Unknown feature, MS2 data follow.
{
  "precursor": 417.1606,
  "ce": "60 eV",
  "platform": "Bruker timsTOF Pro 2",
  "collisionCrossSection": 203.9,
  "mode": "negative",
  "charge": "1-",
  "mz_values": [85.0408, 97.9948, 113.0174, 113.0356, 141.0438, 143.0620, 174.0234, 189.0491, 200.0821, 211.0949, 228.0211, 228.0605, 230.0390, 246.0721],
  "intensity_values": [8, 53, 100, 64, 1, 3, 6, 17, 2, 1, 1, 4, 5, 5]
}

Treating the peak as [M+HCOO]- leaves a neutral of 417.1606 - 44.9982 = 372.1624 Da.
Only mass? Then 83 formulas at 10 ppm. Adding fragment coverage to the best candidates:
C17H18F2N8 +0.4 ppm, 100%
C10H26FN8O2PS +0.8 ppm, 100%
C19H24N4O2S +1.1 ppm, 100%
C14H19F3N8O -2.7 ppm, 100%
The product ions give C19H24N4O2S and C17H18F2N8 the same support; formula: C19H24N4O2S (+1.1 ppm, RDBE 10).
With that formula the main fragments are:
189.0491 C10H9N2S-, loss of C10H16N2O4
113.0356 C4H5N2O2-, loss of C16H20N2O2S
113.0174 C4H5N2S-, loss of C16H20N2O4
97.9948 C3H2N2S-, loss of C17H23N2O4
85.0408 C3H5N2O-, loss of C17H20N2O3S
Observed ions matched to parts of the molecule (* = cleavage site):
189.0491 *c1cccc(-n2ccnc2SC)c1
113.0356 *C(=O)N(*)CC(=O)NC
113.0174 *n1ccnc1SC
97.9948 *Sc1nccn1*
Formula C19H24N4O2S - structure O=C(CN(CCC(=C)C)C(=O)c1cccc(-n2ccnc2SC)c1)NC.
